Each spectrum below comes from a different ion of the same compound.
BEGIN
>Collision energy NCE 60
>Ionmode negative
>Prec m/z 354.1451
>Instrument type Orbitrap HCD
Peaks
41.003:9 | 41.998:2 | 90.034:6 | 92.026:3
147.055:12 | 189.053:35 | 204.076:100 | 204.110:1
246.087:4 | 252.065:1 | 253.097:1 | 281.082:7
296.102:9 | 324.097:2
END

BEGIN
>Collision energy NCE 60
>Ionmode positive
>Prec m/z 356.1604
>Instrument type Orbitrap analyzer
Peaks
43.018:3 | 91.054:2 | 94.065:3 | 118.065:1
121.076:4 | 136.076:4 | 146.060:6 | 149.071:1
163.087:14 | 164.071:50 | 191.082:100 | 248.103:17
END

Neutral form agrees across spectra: 355.1524 from 354.1451 as [M-H]-; 355.1531 from 356.1604 as [M+H]+.
Formula: C19H21N3O4
Fragments: from the [M-H]- precursor, 296.102 C16H14N3O3-, 204.076 C10H10N3O2-, 189.053 C9H7N3O2-, 90.034 C6H4N-, 41.003 C2HO-
Smiles: COc1ccc(C2=C(C(C)=O)C(C)Nc3c2c(=O)n(C)c(=O)n3C)cc1
